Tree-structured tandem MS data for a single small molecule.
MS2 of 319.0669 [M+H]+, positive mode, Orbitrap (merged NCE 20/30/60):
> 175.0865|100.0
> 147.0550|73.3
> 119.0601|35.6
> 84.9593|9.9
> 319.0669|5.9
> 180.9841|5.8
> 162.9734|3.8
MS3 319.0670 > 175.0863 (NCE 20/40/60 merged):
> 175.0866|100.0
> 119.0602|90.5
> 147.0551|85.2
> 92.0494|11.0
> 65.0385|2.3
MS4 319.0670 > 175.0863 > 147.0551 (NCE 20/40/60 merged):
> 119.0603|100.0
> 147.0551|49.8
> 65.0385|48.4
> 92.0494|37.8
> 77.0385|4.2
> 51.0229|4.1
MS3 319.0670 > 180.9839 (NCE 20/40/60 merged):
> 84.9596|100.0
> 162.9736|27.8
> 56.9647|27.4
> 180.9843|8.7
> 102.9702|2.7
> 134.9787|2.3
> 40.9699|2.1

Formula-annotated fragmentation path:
C16H16ClN2OS+ -(C6H5ClS)-> C10H11N2O+ -(C2H4)-> C8H7N2O+
1. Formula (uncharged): C16H15ClN2OS
2. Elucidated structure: O=c1[nH]c2ccccc2n1CCCSc1ccc(Cl)cc1
